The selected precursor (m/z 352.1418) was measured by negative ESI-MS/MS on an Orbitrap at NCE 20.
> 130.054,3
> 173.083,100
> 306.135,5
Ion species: [M+HCOO]-. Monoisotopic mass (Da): 307.1433. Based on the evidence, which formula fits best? C17H17N5O. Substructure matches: urea; benzene ring. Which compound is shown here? DDX3-IN-1. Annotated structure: c1ccc(NC(=O)Nc2ccc(-n3cc(C)nn3)cc2)c(C)c1.
